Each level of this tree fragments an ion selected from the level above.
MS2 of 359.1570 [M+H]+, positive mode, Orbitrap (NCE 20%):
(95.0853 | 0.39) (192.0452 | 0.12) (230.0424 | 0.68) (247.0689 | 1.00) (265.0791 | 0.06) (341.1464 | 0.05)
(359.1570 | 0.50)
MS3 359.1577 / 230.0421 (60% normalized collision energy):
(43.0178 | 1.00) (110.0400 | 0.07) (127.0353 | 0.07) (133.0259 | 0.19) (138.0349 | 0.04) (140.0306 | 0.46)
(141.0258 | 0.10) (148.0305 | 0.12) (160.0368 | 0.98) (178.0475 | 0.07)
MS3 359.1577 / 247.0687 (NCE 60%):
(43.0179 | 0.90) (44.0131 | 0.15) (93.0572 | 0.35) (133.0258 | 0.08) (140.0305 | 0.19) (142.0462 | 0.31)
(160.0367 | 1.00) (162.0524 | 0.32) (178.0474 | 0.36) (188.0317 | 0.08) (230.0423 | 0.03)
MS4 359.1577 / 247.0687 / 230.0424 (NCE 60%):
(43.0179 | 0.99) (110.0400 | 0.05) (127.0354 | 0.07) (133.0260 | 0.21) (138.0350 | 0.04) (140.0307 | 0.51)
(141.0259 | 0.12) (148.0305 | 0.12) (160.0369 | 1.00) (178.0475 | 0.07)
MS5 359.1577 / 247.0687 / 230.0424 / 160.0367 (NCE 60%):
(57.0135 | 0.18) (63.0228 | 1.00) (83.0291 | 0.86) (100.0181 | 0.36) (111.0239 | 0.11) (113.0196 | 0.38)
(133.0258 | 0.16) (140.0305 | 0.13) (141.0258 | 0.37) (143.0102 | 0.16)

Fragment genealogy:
C17H22F3N2O3+, minus C7H15NO gives C10H7F3NO2+
C17H22F3N2O3+, minus C7H12O gives C10H10F3N2O2+, minus H3N gives C10H7F3NO2+, minus C3H2O2 gives C7H5F3N+
FORMULA: C17H21F3N2O3
SMILES: C(=O)(NC1CCC(CO)CC1)c1cc(NC(C)=O)cc(C(F)(F)F)c1
